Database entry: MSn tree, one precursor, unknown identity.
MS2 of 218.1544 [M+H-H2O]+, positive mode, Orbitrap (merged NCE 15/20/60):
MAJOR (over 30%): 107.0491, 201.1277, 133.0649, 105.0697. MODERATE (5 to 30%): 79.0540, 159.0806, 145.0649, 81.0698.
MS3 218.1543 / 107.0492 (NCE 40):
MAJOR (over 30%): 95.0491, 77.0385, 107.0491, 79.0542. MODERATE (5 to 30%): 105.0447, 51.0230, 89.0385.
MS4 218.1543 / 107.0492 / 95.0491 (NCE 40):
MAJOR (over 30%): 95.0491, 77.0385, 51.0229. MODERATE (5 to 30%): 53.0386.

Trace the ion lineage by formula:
C14H20NO+, minus C7H13N gives C7H7O+, minus C gives C6H7O+
FORMULA: C14H21NO2
CLASS: Alcohols and polyols
SMILES: NCC(c1ccc(O)cc1)C1(O)CCCCC1
